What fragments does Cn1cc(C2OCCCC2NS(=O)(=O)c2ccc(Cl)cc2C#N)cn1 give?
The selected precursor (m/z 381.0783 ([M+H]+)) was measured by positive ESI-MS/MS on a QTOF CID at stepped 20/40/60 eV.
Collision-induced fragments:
70.0657 -> 4 "C4H8N+"
81.0319 -> 4 "C5H5O+"
83.0618 -> 10
98.0601 -> 47 "C5H8NO+"
99.0685 -> 21
109.0787 -> 4
118.0530 -> 8
135.0920 -> 5
135.9956 -> 6
150.1033 -> 6
249.9463 -> 4
281.0153 -> 40
299.0264 -> 67
381.0779 -> 100
Collision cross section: 265.1
